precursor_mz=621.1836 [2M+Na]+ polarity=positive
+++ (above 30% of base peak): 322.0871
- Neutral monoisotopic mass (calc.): 299.0969
- State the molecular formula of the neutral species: C14H15F2NO4
- Instrument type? Bruker timsTOF Pro 2
- CE: 20 eV
- CCS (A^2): 224.4
